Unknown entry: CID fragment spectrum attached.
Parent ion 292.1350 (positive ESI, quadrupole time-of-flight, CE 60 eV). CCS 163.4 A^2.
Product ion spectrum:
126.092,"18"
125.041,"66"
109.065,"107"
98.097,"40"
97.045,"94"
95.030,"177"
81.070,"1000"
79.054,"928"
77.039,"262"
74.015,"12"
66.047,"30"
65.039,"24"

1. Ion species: [M+H-NH3]+
2. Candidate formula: C16H21FN2O3
3. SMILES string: NC(=O)C1CCCCC1NC(=O)CCOc1ccccc1F
